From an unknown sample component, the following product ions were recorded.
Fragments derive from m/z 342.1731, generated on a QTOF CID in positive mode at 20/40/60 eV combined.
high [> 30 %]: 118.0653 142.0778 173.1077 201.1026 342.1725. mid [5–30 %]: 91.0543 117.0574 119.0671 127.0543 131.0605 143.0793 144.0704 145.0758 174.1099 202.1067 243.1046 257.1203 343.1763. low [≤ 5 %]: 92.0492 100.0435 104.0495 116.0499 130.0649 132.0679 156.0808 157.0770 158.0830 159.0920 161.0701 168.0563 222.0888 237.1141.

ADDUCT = [M+H]+
FORMULA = C18H20FN5O
SMILES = CCc1ncnc(NC2CC(=O)N(C3CC3)C2c2cccnc2)c1F
